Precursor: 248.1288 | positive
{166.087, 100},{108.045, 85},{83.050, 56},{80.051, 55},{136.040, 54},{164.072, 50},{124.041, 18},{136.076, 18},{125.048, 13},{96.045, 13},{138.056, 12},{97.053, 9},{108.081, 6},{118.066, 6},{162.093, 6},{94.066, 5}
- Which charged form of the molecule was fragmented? [M+H]+
- MONOISOTOPIC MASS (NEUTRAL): 247.1208
- Formula: C14H17NO3
- Write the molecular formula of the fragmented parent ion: C14H18NO3+
- Structural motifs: amide; benzene ring
- Which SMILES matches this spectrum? CC1CC1C(=O)Nc1ccc2c(c1)OCCCO2
- What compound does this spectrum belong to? N-(3,4-dihydro-2H-1,5-benzodioxepin-7-yl)-2-methylcyclopropane-1-carboxamide
- Instrument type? Bruker timsTOF Pro 2
- Which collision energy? 40 eV
- Collision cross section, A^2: 159.9
